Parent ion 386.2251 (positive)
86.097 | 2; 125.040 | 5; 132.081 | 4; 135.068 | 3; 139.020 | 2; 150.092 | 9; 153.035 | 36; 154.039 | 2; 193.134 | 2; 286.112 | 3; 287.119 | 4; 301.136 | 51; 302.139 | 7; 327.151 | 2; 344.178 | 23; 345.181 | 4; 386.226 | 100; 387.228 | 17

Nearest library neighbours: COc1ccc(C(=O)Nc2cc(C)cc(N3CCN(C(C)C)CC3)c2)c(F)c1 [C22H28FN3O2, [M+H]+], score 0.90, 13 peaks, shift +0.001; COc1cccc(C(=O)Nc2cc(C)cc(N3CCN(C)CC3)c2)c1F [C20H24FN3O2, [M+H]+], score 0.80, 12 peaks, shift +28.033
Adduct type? [M+H]+
exact_mass_neutral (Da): 385.2166
Deduce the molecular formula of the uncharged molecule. C22H28FN3O2
Neutral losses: C3H6 (propene) to 344.178
Notes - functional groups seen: amide, methoxy, tertiary amine, aniline nitrogen, benzene ring, piperazine, aryl fluoride
Elucidated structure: COc1cccc(C(=O)Nc2cc(C)cc(N3CCN(C(C)C)CC3)c2)c1F
MS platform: Bruker timsTOF Pro 2
CE: 20/40/60 eV combined
CCS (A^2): 198.5
